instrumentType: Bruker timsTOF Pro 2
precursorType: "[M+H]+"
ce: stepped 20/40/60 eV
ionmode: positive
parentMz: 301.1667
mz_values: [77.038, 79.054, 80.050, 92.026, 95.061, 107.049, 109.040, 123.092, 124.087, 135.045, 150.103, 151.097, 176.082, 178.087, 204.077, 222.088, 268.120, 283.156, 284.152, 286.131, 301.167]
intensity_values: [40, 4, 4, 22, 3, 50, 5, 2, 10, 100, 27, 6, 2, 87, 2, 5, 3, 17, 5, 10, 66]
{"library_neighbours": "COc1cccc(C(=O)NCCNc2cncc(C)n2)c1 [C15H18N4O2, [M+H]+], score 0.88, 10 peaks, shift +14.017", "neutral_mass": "300.1586", "formula": "C16H20N4O2", "precursor_ion": "C16H21N4O2+", "fragments": "178.087 C10H12NO2+, 135.045 C8H7O2+, 107.049 C7H7O+", "smiles": "COc1cccc(C(=O)NCCNc2nc(C)cnc2C)c1"}
